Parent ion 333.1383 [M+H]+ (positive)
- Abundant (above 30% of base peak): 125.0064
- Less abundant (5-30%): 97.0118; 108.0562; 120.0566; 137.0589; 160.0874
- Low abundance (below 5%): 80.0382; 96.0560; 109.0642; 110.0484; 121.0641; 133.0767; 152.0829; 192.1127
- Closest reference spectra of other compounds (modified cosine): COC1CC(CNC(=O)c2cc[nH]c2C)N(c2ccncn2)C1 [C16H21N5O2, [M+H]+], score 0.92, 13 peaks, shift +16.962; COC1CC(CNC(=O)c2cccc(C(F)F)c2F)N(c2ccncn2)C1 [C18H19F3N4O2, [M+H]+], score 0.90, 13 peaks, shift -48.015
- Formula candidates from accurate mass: C16H20N4O2S (+1.0 ppm), C10H22F2N4O4S (-5.9 ppm), C8H16F4N8O2 (-6.7 ppm); 64 CHNOPSFCl formulas within 10 ppm
- What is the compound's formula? C16H20N4O2S
- Key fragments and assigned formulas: 125.0064 C6H5OS+, 120.0566 C6H6N3+, 97.0118 C5H5S+
- Inferred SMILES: COC1CC(CNC(=O)c2cscc2C)N(c2ccncn2)C1
- Substance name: N-{[(2S,4S)-4-methoxy-1-(pyrimidin-4-yl)pyrrolidin-2-yl]methyl}-4-methylthiophene-3-carboxamide
- Which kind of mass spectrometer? Bruker timsTOF Pro 2
- Energy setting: 60 eV
- CCS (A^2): 181.9
